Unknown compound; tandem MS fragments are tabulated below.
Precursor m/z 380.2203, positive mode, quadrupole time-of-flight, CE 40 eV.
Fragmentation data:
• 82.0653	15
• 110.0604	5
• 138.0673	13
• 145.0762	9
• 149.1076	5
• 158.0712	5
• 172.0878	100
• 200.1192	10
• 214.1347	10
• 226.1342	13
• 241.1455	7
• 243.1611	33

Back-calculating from [M+H]+, 380.2203 - 1.0073 yields a neutral mass of 379.2130 Da.
Formula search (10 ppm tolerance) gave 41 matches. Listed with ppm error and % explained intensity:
C17H26FN7O2 -0.5 ppm, 100%
C17H34NO6P +1.7 ppm, 100%
C20H25N7O +2.5 ppm, 100%
Candidate C20H25N7O preferred (+2.5 ppm, RDBE 12); candidates such as C17H26FN7O2 achieve the same coverage only with more heteroatom kinds.
Assigned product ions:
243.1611 C14H19N4+, loss of C6H7N3O
241.1455 C14H17N4+, loss of C6H9N3O
226.1342 C14H16N3+, loss of C6H10N4O
214.1347 C13H16N3+, loss of C7H10N4O
200.1192 C12H14N3+, loss of C8H12N4O
172.0878 C10H10N3+, loss of C10H16N4O
145.0762 C9H9N2+, loss of C11H17N5O
138.0673 C6H8N3O+, loss of C14H18N4
82.0653 C5H8N+, loss of C15H18N6O
Spectrum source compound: C(=O)(CCCc1c[nH]nn1)N1Cc2cnn(-c3ccccn3)c2CC(C)(C)C1, C20H25N7O.
